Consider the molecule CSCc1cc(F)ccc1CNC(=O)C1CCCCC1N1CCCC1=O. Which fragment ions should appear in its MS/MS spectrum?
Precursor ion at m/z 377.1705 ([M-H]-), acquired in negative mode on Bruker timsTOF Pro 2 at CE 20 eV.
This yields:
strong (>30%): 377.171 331.184
medium (5-30%): 343.183 209.130 362.148
weak (<5%): 329.168
CCS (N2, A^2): 187.7
